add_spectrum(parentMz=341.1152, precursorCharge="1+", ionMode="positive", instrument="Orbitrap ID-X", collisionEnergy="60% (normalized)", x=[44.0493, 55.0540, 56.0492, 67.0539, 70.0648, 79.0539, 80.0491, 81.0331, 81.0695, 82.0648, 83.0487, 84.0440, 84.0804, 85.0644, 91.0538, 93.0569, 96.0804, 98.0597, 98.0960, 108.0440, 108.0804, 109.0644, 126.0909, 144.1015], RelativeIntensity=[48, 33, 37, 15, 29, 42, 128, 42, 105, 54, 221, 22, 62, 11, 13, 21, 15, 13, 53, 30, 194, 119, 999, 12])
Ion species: [M+H]+. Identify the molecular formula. C15H20N2O5S. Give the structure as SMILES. CS(=O)(=O)c1ccc(NC(=O)N2CCCC(CC(=O)O)C2)cc1.
